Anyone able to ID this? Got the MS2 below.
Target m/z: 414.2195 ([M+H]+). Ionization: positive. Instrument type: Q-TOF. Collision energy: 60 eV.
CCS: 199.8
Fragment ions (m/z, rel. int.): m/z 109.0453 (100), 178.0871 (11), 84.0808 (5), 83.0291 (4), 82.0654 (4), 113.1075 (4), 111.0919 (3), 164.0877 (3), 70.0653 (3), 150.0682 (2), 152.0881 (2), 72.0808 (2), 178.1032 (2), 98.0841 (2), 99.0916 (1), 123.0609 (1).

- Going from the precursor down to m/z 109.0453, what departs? C16H23N3O3
- Diagnostic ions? 109.0453 = fluorobenzyl
- So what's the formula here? C23H28FN3O3
- Ring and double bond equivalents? 11
- Give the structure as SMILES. O=C(CN1CCCN(Cc2ccc(F)cc2)CC1)Nc1ccc2c(c1)OCCCO2
